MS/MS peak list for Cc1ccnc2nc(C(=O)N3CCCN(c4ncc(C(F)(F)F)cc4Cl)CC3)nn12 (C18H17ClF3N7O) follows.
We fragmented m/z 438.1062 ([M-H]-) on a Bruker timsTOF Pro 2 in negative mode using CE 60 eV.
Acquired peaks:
91.0296: 22; 133.0514: 100; 143.0370: 2; 146.0560: 5; 159.0166: 5; 159.0273: 16; 159.0342: 3; 159.0663: 7; 194.9921: 16; 202.1103: 9; 205.0419: 3; 281.0367: 51
